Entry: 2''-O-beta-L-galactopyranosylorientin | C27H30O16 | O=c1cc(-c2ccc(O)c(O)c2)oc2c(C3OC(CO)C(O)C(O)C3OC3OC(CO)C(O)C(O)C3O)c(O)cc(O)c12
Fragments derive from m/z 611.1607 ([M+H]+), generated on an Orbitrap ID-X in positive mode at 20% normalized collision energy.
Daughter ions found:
M/Z:
449.1069 329.0652 287.0548 431.0965 311.0550 353.0648 611.1581 413.0860
Abund:
100 22 9 7 5 5 5 4
annotation:
[C21H21O11+] [C17H13O7+] [C15H11O6+] [C21H19O10+] [C17H11O6+] [C19H13O7+] [C27H31O16+] [C21H17O9+]
